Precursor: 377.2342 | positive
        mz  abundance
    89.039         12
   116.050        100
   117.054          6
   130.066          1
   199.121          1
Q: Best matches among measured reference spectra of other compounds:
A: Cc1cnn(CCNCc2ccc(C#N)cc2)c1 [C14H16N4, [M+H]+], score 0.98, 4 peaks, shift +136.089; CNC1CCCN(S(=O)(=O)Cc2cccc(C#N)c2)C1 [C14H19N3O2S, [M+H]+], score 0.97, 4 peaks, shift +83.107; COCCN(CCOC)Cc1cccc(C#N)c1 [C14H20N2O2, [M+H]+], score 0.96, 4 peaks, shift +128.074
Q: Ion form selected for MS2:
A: [M+H]+
Q: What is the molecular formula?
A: C23H28N4O
Q: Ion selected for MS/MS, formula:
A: C23H29N4O+
Q: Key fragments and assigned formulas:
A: 116.050 C8H6N+; 89.039 C7H5+
Q: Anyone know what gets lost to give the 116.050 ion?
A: C15H23N3O
Q: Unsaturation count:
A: 12
Q: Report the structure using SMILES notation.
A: N#Cc1ccc(CN2CCC(NC3CCCOC3c3ccncc3)CC2)cc1
Q: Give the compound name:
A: 4-[(4-{[(2R,3S)-2-(pyridin-4-yl)oxan-3-yl]amino}piperidin-1-yl)methyl]benzonitrile
Q: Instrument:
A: Bruker timsTOF Pro 2
Q: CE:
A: 60 eV
Q: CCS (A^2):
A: 185.6
